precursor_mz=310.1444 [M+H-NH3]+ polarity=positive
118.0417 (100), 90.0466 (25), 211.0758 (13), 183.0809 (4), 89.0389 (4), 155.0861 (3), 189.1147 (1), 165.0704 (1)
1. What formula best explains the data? C19H22N2O3
2. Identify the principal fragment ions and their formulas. 211.0758 C14H11O2+; 118.0417 C8H6O+; 90.0466 C7H6+
3. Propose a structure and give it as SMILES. CC(C)(CNC(=O)c1ccc(COc2ccccc2)cc1)C(N)=O
4. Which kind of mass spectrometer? Bruker timsTOF Pro 2
5. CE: 40 eV
6. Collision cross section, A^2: 182.4
